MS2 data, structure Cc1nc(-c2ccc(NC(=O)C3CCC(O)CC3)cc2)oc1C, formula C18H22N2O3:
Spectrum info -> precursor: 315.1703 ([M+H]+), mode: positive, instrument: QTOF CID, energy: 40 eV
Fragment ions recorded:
```
79.0545;2 C6H7+
81.0702;10 C6H9+
119.0616;10
120.0451;13 C7H6NO+
121.0288;3
146.0843;4 C9H10N2+
187.0872;29 C11H11N2O+
189.1030;100 C11H13N2O+
190.0870;25 C11H12NO2+
215.0826;5 C12H11N2O2+
243.1126;4 C14H15N2O2+
297.1603;10 C18H21N2O2+
315.1705;18 C18H23N2O3+
```
Ion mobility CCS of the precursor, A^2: 188.0
